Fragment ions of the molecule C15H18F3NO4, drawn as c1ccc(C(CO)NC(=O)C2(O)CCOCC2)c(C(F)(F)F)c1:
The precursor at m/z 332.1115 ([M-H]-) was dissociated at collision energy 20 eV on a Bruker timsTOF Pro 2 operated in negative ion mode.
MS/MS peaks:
112.040 / 267 [C5H6NO2-]
118.041 / 561 [C8H6O-]
176.081 / 114
284.124 / 86
285.119 / 999 [C14H17F2NO3-]
302.101 / 70 [C14H15F3NO3-]
CCS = 190.4
